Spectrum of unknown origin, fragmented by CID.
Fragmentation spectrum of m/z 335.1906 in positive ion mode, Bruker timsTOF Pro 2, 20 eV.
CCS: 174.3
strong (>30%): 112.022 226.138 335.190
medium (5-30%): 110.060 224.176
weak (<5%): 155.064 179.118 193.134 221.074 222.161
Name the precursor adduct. [M+H]+
Which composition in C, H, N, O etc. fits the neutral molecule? C17H26N4OS
Structural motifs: tertiary amine, pyrrolidine, thiazole
Structural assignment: C1C(CN(C)Cc2scnc2C)CCN1Cc1c(C)noc1C
